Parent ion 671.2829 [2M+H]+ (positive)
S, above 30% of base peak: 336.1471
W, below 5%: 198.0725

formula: C18H17N5O2
instrument: Bruker timsTOF Pro 2
collision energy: stepped 20/40/60 eV
ccs: 262.7
